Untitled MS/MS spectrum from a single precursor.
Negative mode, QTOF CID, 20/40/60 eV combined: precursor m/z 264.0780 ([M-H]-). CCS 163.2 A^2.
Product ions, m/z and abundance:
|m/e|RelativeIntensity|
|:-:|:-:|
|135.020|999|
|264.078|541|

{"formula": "C15H11N3O2", "groups": "amide; benzene ring; pyridine", "smiles": "O=C(Nc1cnccc1O)c1nccc2ccccc12"}
